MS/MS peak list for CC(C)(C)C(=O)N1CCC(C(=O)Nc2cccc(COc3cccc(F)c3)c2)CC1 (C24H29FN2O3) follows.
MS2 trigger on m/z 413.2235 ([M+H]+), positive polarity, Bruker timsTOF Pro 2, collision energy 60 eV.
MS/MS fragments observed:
DOMINANT, > 30 % at m/z 82.065, 84.081, 94.066, 112.076.
INTERMEDIATE, 5–30 % at m/z 68.050, 77.039, 157.089.
MINOR, ≤ 5 % at m/z 69.034, 84.044, 106.066, 107.073, 156.082.
CCS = 197.7
